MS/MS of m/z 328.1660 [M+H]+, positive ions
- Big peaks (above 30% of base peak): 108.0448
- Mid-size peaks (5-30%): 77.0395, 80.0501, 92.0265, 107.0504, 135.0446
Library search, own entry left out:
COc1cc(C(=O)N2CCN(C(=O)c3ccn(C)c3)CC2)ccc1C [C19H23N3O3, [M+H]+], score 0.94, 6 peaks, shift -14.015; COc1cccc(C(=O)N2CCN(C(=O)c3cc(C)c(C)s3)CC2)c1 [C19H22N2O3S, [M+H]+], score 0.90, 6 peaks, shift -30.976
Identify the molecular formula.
C18H21N3O3
What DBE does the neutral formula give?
10
List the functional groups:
amide; methoxy; benzene ring; piperazine
Compound:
1-(4-methoxybenzoyl)-4-(1-methyl-1H-pyrrole-3-carbonyl)piperazine
Suggested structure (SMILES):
COc1ccc(C(=O)N2CCN(C(=O)c3ccn(C)c3)CC2)cc1
Which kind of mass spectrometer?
Bruker timsTOF Pro 2
Which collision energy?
60 eV
Collision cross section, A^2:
181.9
